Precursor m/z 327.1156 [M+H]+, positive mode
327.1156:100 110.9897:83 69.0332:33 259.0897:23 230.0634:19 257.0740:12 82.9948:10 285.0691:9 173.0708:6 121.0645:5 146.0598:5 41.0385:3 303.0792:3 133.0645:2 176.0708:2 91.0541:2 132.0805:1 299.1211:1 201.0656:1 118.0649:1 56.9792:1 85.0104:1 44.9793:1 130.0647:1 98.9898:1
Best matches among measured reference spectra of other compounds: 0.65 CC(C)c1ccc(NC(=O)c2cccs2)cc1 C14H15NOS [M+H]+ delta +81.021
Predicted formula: C18H18N2O2S
For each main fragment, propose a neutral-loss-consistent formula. 285.0691 C15H13N2O2S+; 259.0897 C14H15N2OS+; 257.0740 C14H13N2OS+; 230.0634 C13H12NOS+; 173.0708 C10H9N2O+; 110.9897 C5H3OS+; 82.9948 C4H3S+; 69.0332 C4H5O+
Rings/DBs: 11
Proposed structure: O=C(Nc1ccc2c(c1)CN(C(=O)C1CC1)CC2)c1cccs1
MS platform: Orbitrap ID-X, MSn scans merged into one pseudo-MS2
Energy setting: NCE 20/40/45/60 merged
